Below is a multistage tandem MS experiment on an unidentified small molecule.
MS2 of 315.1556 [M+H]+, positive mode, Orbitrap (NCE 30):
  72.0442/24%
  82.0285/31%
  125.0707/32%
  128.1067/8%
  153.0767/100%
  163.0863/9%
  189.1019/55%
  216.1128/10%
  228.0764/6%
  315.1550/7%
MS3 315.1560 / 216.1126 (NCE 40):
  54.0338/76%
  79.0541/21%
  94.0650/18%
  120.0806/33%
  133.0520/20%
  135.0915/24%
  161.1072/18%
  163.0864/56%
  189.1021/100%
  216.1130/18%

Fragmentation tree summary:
C15H19N6O2+, minus C3H5N3O gives C12H14N3O+
Determine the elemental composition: C15H18N6O2. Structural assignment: Cc1nn(CCNC(=O)c2cn(C)nn2)c(C)c1-c1ccco1.
